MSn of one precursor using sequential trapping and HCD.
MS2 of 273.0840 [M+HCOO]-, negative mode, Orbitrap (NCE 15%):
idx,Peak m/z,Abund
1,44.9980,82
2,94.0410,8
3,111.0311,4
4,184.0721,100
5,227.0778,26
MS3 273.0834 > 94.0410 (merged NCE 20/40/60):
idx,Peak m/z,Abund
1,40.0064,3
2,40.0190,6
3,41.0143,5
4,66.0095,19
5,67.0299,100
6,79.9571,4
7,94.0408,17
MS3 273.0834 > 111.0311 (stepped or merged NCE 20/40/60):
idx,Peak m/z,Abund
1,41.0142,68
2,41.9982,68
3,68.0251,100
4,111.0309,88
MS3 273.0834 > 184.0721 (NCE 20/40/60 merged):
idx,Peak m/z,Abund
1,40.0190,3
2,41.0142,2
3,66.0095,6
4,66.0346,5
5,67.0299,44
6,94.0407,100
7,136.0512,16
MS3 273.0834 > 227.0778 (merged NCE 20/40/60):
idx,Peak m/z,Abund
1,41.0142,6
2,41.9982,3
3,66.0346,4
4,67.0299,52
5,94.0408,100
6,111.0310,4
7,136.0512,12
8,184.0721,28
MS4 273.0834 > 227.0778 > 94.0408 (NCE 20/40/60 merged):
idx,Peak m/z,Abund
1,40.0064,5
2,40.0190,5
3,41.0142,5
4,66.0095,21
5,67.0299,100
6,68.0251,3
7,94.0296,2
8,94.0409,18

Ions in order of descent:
C9H13N4O6- -(C5H9NO6)-> C4H4N3-
C9H13N4O6- -(C6H10O5)-> C3H3N4O-
C9H13N4O6- -(C2H3NO3)-> C7H10N3O3-
C9H13N4O6- -(CH2O2)-> C8H11N4O4- -(C4H7NO4)-> C4H4N3-
FORMULA	C8H12N4O4
SMILES	Nc1ncn(C2CC(O)C(CO)O2)c(=O)n1
NAME	Decitabine
